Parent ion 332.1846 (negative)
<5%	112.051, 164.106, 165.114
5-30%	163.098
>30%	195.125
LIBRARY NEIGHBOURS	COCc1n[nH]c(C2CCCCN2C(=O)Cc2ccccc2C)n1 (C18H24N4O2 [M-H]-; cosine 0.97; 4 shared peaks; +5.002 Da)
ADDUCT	[M-H]-
NEUTRAL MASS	333.1913
FORMULA	C15H23N7O2
PRECURSOR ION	C15H22N7O2-
FRAGMENTS	195.125 C9H15N4O-; 163.098 C8H11N4-
GROUPS	methoxy; urea; piperidine; pyrazole
SMILES	[nH]1nc(C2CCCCN2C(=O)NCc2ccnn2C)nc1COC
INSTRUMENT	Bruker timsTOF Pro 2
COLLISION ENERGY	40 eV
CCS	182.3
